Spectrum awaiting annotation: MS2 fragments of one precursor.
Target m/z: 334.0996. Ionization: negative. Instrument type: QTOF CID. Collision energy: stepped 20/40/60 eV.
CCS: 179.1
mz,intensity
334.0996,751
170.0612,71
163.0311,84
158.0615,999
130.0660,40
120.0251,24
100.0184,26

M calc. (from [M-H]-): 334.0996 + 1.0073 = 335.1069 Da
formula_candidates=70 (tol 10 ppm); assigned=C19H14FN3O2; error=-0.4 ppm; rdbe=14
Fragment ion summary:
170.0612 C11H8NO-, loss of C8H5FN2O
163.0311 C8H4FN2O-, loss of C11H9NO
158.0615 C10H8NO-, loss of C9H5FN2O
130.0660 C9H8N-, loss of C10H5FN2O2
All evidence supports C19H14FN3O2 with the connectivity N#Cc1cc(C(=O)N2CCC3(C2)C(=O)Nc2ccccc23)ccc1F.
